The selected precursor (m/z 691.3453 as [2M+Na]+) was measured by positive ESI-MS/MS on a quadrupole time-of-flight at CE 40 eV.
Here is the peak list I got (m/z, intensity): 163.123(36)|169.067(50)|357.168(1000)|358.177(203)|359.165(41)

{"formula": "C20H22N4O", "fragments": "357.168 C20H22N4NaO+; 163.123 C10H15N2+", "groups": "aniline nitrogen, nitrile, urea, benzene ring, piperazine", "smiles": "CC(NC(=O)N1CCN(c2ccccc2)CC1)c1ccc(C#N)cc1", "name": "N-[1-(4-cyanophenyl)ethyl]-4-phenylpiperazine-1-carboxamide"}
